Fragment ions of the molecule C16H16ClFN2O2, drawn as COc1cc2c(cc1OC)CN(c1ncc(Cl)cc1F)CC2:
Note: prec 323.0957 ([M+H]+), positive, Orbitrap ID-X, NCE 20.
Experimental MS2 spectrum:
strong (>30%): 323.0953 [C16H17ClFN2O2+]
medium (5-30%): 291.0697 [C15H13ClFN2O+] 276.0462 [C14H10ClFN2O+] 177.0910 [C11H13O2+] 165.0909 [C10H13O2+]
